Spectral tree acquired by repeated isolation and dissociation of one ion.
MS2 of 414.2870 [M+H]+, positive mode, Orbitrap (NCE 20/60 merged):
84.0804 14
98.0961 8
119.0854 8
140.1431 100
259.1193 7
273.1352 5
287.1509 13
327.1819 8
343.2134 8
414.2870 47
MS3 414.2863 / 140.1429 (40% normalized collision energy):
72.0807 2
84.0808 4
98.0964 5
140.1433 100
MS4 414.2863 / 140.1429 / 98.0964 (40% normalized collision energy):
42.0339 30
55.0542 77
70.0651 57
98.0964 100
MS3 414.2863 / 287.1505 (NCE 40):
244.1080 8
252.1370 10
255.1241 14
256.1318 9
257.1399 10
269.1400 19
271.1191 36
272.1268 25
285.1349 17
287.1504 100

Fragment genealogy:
C23H36N5O2+, minus C14H18N4O2 gives C9H18N+, minus C3H6 gives C6H12N+
C23H36N5O2+, minus C8H17N gives C15H19N4O2+
Top-ranked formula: C23H35N5O2. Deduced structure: COc1cc2nc(N3CCCC3)nc(NCCCCCN3CCCC3)c2cc1OC.
